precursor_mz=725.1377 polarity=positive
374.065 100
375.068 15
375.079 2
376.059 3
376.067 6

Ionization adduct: [2M+Na]+
Q: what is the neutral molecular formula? C14H16F3NO4S
Calculated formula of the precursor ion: C28H32F6N2NaO8S2+
Which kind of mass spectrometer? Bruker timsTOF Pro 2
CE: 40 eV
CCS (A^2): 247.6
